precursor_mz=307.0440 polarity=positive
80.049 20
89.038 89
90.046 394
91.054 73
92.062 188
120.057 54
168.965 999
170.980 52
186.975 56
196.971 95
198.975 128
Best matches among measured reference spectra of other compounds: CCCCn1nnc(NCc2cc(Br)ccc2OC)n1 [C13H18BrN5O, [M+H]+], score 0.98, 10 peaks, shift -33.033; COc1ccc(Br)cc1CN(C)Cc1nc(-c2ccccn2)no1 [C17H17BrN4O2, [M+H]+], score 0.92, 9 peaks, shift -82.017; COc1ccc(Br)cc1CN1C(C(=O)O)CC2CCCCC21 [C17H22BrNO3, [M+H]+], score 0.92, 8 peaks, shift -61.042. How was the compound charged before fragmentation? [M+H]+. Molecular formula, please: C14H15BrN2O. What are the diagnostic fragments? 91.054 = benzyl/tropylium. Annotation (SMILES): COc1ccc(Br)cc1CNCc1ccncc1. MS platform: Orbitrap ID-X. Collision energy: 60% (normalized).
